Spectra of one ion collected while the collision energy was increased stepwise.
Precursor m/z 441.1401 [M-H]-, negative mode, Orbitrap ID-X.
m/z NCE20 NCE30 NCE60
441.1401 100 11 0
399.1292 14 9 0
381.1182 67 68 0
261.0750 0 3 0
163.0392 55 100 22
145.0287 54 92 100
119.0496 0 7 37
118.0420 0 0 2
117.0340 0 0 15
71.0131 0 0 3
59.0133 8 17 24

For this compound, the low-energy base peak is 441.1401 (C20H25O11-) and the high-energy base peak is 145.0287 (C9H5O2-).
{"fragments": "399.1292 C18H23O10-; 381.1182 C18H21O9-; 163.0392 C9H7O3-; 145.0287 C9H5O2-; 119.0496 C8H7O-; 117.0340 C8H5O-; 59.0133 C2H3O2-", "formula": "C20H26O11", "np_class": "Shikimates and Phenylpropanoids; Phenylpropanoids (C6-C3); Cinnamic acids and derivatives", "name": "Regaloside B", "smiles": "CC(=O)OCC(COC(=O)C=Cc1ccc(O)cc1)OC1OC(CO)C(O)C(O)C1O"}
